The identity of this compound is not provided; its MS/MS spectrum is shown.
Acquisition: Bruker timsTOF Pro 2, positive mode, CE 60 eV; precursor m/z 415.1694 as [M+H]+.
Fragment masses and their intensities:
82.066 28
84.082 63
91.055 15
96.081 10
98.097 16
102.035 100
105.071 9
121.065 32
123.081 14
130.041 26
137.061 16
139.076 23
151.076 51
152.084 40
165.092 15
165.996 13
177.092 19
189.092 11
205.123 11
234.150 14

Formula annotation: C22H26N2O4S
Identify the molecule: 4-({4-[2-(3,5-dimethoxyphenyl)ethyl]piperidin-1-yl}sulfonyl)benzonitrile
Inferred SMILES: COc1cc(CCC2CCN(S(=O)(=O)c3ccc(C#N)cc3)CC2)cc(OC)c1
